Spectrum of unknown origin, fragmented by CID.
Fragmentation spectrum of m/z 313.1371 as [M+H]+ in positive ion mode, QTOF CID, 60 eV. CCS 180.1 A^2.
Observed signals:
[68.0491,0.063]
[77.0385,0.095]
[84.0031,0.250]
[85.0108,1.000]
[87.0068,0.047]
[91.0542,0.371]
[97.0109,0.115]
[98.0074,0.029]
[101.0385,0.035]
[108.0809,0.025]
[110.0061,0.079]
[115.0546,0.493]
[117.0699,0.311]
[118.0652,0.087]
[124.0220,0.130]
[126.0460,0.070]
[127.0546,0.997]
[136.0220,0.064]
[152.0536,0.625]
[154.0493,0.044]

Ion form [M+H]+; neutral M computed as 313.1371 - 1.0073 = 312.1298.
Accurate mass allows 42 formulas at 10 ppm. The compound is C18H20N2OS (+0.6 ppm, 10 rings plus double bonds).
Assign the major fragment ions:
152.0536 C8H10NS+, loss of C10H11NO
127.0546 C10H7+, loss of C8H14N2OS
124.0220 C6H6NS+, loss of C12H15NO
117.0699 C9H9+, loss of C9H12N2OS
115.0546 C9H7+, loss of C9H14N2OS
97.0109 C5H5S+, loss of C13H16N2O
91.0542 C7H7+, loss of C11H14N2OS; benzyl/tropylium
Substructures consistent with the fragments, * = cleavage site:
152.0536 *C(C)c1csc(C2CC2)n1
124.0220 *c1csc(C2CC2)n1
117.0699 *C1CC1c1ccccc1
115.0546 *C1CC1c1ccccc1
Annotation: CC(NC(=O)C1CC1c1ccccc1)c1csc(C2CC2)n1, C18H20N2OS
